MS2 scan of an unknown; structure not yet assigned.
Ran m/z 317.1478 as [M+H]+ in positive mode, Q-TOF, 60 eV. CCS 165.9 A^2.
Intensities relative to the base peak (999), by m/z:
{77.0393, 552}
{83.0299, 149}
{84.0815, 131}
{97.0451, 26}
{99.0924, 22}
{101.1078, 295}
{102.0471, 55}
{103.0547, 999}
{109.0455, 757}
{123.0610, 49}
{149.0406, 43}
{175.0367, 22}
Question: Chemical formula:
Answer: C15H19F3N2O2
Question: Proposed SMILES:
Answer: CC1CNCCN1C(=O)CCc1ccccc1OC(F)(F)F
Question: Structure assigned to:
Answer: 1-(2-methylpiperazin-1-yl)-3-[2-(trifluoromethoxy)phenyl]propan-1-one
